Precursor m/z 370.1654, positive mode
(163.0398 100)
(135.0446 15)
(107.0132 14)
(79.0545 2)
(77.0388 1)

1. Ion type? [M+H]+
2. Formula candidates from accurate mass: C21H23NO5 (+1.4 ppm), C14H28FN3O3S2 (+6.8 ppm), C17H25FN3O3P (-9.8 ppm); 67 CHNOPSFCl formulas within 10 ppm
3. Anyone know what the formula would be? C21H23NO5
4. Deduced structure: CC(CCc1ccccc1)NC(=O)COC(=O)c1ccc2c(c1)OCCO2
5. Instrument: Bruker timsTOF Pro 2
6. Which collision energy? stepped 20/40/60 eV
7. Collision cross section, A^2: 190.3
